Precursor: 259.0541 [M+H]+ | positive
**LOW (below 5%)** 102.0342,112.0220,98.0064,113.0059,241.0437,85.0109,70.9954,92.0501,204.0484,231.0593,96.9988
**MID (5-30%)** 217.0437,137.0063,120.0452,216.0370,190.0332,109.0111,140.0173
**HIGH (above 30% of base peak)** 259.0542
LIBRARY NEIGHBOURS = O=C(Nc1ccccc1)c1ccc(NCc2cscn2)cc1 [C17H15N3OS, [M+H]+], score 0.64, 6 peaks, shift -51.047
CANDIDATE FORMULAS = C13H10N2O2S (+2.0 ppm), C8H5F3N6O (-3.4 ppm), C10H14ClF3S (+4.4 ppm), C7H13Cl2FN4O (+6.9 ppm), C5H15ClN6S2 (-7.7 ppm); 35 CHNOPSFCl formulas within 10 ppm
FORMULA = C13H10N2O2S
PRECURSOR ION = C13H11N2O2S+
FRAGMENTS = 217.0437 C11H9N2OS+, 216.0370 C11H8N2OS+
SMILES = Cc1oncc1-c1csc(-c2ccccc2O)n1
INSTRUMENT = Bruker timsTOF Pro 2
COLLISION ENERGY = 20/40/60 eV combined
CCS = 155.2
